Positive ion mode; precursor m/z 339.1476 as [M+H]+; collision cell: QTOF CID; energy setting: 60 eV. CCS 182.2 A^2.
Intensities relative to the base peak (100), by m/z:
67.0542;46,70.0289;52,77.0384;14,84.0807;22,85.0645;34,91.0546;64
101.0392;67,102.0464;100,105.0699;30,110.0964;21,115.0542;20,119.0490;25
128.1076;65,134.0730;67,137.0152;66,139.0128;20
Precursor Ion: C17H24ClN2O3+
Formula: C17H23ClN2O3
Rdbe: 7
Groups: methoxy, urea, benzene ring, morpholine, aryl chloride
Smiles: COCC(NC(=O)N1CCOC2CCCC21)c1ccc(Cl)cc1
